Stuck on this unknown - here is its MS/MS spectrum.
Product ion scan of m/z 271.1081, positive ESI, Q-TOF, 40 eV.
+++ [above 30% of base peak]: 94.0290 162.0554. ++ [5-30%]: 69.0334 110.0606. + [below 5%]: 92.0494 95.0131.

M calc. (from [M+H]+): 271.1081 - 1.0073 = 270.1008 Da
Candidates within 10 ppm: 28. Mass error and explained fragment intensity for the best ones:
C8H14N8OS -1.1 ppm, 100%
C15H14N2O3 +1.4 ppm, 100%
C12H15FN2O4 -2.8 ppm, 100%
C10H15ClN6O +4.6 ppm, 100%
Equal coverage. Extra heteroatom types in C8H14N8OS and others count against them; C15H14N2O3 stands (+1.4 ppm, RDBE 10).
What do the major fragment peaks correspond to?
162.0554 C9H8NO2+, loss of C6H7NO
110.0606 C6H8NO+, loss of C9H7NO2
94.0290 C5H4NO+, loss of C10H11NO2
69.0334 C4H5O+, loss of C11H10N2O2
Bond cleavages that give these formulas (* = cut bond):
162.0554 *Cc1nc(-c2ccco2)oc1C
110.0606 *n1ccc(C)cc1=O
69.0334 *c1ccco1
Candidate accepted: Cc1ccn(Cc2nc(-c3ccco3)oc2C)c(=O)c1, C15H14N2O3.
